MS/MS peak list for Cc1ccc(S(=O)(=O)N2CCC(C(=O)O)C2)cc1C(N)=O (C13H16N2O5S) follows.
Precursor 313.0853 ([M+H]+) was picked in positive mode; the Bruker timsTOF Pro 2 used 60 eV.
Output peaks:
# +++, above 30% of base peak
77.038 [C6H5+]	79.054	89.039 [C7H5+]	117.034 [C8H5O+]
# ++, 5-30%
68.050 [C4H6N+]	91.054 [C7H7+]	106.065 [C7H8N+]
# +, below 5%
63.023 [C5H3+]	70.065 [C4H8N+]	105.034 [C7H5O+]	128.062	134.061 [C8H8NO+]
Ion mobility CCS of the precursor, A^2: 167.0
